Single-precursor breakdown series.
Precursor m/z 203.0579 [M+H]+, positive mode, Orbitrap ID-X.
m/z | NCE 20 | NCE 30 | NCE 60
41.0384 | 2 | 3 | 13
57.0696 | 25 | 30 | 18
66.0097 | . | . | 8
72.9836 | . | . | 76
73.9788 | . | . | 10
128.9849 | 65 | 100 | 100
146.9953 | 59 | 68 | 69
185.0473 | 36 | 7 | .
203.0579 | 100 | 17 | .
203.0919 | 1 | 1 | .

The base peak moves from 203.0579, C8H12ClN2O2+, at the lowest energy to 128.9849, C4H2ClN2O+, at the highest.
formula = C8H11ClN2O2
smiles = CCC(C)n1cc(Cl)c(C(=O)O)n1
